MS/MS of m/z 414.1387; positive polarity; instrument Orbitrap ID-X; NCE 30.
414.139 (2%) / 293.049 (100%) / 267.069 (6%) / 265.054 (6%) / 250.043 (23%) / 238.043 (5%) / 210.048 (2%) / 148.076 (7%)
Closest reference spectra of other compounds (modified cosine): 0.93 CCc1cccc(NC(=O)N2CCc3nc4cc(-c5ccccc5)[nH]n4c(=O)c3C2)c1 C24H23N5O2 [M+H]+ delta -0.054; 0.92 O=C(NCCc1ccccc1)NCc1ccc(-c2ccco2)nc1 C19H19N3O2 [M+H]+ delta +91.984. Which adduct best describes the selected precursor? [M+H]+. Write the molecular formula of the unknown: C22H21ClFN3O2. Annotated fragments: 293.049 C14H11ClFN2O2+, 267.069 C13H13ClFN2O+, 265.054 C13H11ClFN2O+, 250.043 C13H10ClFNO+, 238.043 C12H10ClFNO+, 148.076 C9H10NO+. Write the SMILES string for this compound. Cc1ccc(C)c(NC(=O)N2CCc3c(c(=O)c4ccc(Cl)c(F)c4n3C)C2)c1.
